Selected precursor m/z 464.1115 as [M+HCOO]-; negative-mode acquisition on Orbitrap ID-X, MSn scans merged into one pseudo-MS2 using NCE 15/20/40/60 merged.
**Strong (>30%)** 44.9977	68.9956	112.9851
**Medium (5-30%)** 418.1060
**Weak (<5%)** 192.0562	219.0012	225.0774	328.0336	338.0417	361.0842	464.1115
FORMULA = C22H18ClN5O2
FRAGMENTS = 418.1060 C22H17ClN5O2-
GROUPS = amide, benzene ring, imidazole, aryl chloride
SMILES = CNC(=O)c1ccc(-c2cnc3cnc(C(=O)N(C)c4ccc(Cl)cc4)cn23)cc1
